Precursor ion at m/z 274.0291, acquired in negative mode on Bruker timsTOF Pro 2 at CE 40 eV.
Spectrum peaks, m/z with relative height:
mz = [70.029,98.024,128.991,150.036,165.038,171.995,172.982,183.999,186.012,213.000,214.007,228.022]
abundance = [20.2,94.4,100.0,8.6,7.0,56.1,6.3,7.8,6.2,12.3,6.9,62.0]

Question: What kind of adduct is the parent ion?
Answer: [M-H]-
Question: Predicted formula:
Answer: C11H11ClFNO4
Question: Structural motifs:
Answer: carboxylic acid; amide; alcohol; benzene ring; aryl fluoride; aryl chloride
Question: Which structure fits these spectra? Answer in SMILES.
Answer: CC(O)(CNC(=O)c1ccc(F)c(Cl)c1)C(=O)O
